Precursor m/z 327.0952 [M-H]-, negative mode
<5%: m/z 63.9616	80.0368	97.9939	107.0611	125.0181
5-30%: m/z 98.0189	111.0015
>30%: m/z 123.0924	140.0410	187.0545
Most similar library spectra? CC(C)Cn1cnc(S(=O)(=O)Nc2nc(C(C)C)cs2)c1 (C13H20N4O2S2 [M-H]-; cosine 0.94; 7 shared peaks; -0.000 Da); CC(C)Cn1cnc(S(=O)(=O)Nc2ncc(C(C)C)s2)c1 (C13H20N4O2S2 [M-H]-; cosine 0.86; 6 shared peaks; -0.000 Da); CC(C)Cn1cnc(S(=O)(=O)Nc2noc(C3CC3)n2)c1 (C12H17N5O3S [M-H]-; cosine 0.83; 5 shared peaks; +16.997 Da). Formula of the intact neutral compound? C13H20N4O2S2. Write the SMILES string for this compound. C(C(C)C)n1cnc(S(=O)(=O)Nc2nc(CCC)cs2)c1. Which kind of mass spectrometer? Bruker timsTOF Pro 2. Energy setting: 40 eV. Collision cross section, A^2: 189.7.
